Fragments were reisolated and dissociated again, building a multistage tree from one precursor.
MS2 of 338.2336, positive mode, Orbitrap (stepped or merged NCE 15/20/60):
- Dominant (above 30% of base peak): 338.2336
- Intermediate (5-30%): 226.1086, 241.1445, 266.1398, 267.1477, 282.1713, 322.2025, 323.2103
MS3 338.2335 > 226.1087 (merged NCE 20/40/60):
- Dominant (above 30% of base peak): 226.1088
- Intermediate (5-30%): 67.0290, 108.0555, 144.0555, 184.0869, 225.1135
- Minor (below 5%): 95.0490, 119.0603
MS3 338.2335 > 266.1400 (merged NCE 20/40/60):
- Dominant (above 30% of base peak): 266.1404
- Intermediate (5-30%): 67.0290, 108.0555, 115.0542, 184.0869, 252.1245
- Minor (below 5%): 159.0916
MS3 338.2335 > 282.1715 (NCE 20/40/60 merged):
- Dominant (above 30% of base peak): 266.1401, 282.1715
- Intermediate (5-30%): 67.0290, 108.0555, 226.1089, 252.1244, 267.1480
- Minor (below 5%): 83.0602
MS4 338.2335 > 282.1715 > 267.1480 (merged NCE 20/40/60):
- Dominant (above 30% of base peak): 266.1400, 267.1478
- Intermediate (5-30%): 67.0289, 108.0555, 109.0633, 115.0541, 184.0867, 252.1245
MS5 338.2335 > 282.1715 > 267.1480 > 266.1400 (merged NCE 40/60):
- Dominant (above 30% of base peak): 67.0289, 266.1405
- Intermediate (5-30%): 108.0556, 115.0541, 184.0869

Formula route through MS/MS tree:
C20H28N5+ -(C8H16)-> C12H12N5+
C20H28N5+ -(C5H12)-> C15H16N5+
C20H28N5+ -(C4H8)-> C16H20N5+ -(CH3)-> C15H17N5+ -(H)-> C15H16N5+
What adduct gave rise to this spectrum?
[M+H]+
Formula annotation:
C20H27N5
Assigned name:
N-butyl-2-(4-tert-butylphenyl)-5-methyl-[1,2,4]triazolo[1,5-a]pyrimidin-7-amine
2D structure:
n1c(-c2ccc(C(C)(C)C)cc2)nc2nc(C)cc(NCCCC)n12
